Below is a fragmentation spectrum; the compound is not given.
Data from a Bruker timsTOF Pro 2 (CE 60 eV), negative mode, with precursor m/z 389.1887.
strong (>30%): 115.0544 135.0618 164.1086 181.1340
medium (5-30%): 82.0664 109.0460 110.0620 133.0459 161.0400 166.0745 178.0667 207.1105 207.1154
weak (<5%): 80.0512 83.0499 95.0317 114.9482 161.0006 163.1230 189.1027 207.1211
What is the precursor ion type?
[M+HCOO]-
Calc. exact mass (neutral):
344.1900
Report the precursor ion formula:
C21H26FN2O4-
Which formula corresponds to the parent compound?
C20H25FN2O2
Calculate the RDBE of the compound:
9
Write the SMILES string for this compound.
O=C(NC1(C(=O)NCC2CC2)CCCC1)C1CC1c1cccc(F)c1
